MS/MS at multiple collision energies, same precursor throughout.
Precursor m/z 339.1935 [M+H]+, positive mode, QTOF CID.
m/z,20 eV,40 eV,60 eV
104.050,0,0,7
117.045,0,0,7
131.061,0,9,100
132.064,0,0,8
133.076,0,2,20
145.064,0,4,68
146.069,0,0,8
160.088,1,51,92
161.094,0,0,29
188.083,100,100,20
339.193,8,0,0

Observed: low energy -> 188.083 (C10H10N3O+) base peak; high energy -> 131.061 (C8H7N2+) base peak.
Give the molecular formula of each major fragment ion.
188.083 C10H10N3O+; 160.088 C9H10N3+; 133.076 C8H9N2+; 131.061 C8H7N2+
Best-fit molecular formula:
C18H22N6O
Output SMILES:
CN(C)c1nc2cc(C(=O)N3CCCCC3c3cc[nH]n3)ccc2[nH]1
